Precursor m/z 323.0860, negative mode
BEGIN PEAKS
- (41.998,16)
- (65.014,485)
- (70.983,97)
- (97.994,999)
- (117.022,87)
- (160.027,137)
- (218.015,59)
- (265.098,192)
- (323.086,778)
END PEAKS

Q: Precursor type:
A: [M-H]-
Q: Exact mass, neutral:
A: 324.0932
Q: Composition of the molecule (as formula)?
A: C18H16N2O2S
Q: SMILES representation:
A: O=C(Nc1nccs1)c1ccc(OCCc2ccccc2)cc1
Q: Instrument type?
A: Orbitrap ID-X, MSn scans merged into one pseudo-MS2
Q: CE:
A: stepped or merged NCE 20/40/45/60
